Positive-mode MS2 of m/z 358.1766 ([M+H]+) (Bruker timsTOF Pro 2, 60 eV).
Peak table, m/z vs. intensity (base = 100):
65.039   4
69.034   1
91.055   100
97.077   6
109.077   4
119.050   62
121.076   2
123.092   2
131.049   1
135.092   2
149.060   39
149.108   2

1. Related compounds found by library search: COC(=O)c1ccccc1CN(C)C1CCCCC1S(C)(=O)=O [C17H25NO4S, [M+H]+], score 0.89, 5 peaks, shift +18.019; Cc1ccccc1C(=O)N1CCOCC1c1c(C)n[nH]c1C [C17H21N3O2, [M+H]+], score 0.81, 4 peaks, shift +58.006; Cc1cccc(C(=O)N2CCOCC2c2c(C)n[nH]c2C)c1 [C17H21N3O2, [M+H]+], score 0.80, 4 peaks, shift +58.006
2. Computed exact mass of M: 357.1689
3. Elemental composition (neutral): C19H23N3O4
4. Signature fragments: 91.055 = benzyl/tropylium
5. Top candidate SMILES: Cc1c(C2OCCC2C(=O)NC(C)c2ccc3c(c2)OCO3)cnn1C
